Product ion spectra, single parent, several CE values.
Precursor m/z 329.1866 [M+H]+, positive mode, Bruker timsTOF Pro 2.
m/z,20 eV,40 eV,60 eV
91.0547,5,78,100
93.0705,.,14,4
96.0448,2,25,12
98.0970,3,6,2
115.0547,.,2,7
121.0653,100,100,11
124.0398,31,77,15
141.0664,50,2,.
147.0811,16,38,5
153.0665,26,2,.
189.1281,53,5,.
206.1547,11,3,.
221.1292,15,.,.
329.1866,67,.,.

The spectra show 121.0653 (C8H9O+) as the strongest signal at low energy, with 91.0547 (C7H7+) taking its place at high energy.
fragments	221.1292 C12H17N2O2+; 206.1547 C13H20NO+; 189.1281 C13H17O+; 153.0665 C7H9N2O2+; 147.0811 C10H11O+; 141.0664 C6H9N2O2+; 124.0398 C6H6NO2+; 121.0653 C8H9O+
formula	C19H24N2O3
smiles	COc1ccccc1C1CCC(C)CN1C(=O)Cc1cc(C)on1
